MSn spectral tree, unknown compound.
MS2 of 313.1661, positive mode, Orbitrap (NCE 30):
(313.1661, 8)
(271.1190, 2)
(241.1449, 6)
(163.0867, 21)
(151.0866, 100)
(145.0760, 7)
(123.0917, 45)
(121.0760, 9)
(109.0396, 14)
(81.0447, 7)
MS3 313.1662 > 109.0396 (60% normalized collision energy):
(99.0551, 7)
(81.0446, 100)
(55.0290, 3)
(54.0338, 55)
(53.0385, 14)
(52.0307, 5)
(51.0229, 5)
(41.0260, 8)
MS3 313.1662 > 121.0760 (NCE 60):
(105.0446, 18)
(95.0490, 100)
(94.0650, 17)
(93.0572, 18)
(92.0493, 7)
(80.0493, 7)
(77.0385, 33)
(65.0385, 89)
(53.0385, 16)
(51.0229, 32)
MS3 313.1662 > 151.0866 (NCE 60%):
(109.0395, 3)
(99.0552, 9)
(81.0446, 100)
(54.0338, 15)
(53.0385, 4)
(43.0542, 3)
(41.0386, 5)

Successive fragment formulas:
C17H21N4O2+ -(C12H16N2O)-> C5H5N2O+
C17H21N4O2+ -(C10H12N2O2)-> C7H9N2+
C17H21N4O2+ -(C9H10N2O)-> C8H11N2O+
{"adduct": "[M+H]+", "formula": "C17H20N4O2", "smiles": "CC(C)n1ccc(CC(=O)N2CCC(=O)Nc3ccccc32)n1"}
